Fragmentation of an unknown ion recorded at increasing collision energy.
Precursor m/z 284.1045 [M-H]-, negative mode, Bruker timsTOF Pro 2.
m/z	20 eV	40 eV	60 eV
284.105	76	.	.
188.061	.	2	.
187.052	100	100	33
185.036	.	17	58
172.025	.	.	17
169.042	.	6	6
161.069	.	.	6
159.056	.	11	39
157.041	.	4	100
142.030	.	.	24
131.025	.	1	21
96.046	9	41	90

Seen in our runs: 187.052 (C10H7N2O2-) tops the low-energy scan, 157.041 (C9H5N2O-) tops the high-energy scan.
Q: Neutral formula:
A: C15H15N3O3
Q: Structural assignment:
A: Cc1nc(C)c(C(=O)Nc2ccc3c(c2)CCC(=O)N3)o1
